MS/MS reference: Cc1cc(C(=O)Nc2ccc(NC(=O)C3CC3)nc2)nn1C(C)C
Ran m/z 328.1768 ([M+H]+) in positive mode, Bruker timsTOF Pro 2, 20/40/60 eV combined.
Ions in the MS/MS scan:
328.177 100 C17H22N5O2+
310.167 12 C17H20N5O+
260.151 19 C13H18N5O+
243.126 4 C13H15N4O+
218.104 2 C10H12N5O+
201.078 34 C10H9N4O+
173.081 2 C9H9N4+
160.088 3 C9H10N3+
151.087 37 C8H11N2O+
136.051 8 C6H6N3O+
109.041 28 C5H5N2O+
83.061 4 C4H7N2+
